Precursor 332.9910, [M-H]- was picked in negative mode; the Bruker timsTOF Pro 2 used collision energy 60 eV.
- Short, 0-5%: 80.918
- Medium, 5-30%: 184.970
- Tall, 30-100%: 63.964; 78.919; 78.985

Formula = C11H15BrN2O3S
Smiles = Cc1nc(NC(=O)CCCS(C)(=O)=O)ccc1Br
